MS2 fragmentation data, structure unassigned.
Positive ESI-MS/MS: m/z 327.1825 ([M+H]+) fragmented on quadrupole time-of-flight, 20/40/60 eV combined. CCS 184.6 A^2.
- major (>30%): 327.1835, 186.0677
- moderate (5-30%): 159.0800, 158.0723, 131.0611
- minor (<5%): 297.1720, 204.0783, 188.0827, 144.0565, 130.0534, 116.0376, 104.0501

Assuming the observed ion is [M+H]+, M is 327.1825 - 1.0073 = 326.1752 Da.
32 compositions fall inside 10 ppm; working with C18H22N4O2 (+2.9 ppm; RDBE 10).
Assigned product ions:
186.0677 C10H8N3O+, loss of C8H15NO
158.0723 C9H8N3+, loss of C9H15NO2
131.0611 C8H7N2+, loss of C10H16N2O2
Bond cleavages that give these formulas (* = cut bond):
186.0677 *C(=O)c1ccc2c(NC)ncnc2c1
158.0723 *c1ccc2c(NC)ncnc2c1
131.0611 *c1ccc2c(*)ncnc2c1
ID: CNc1ncnc2cc(C(=O)N3CCCC3C3CCCO3)ccc12  FORMULA: C18H22N4O2
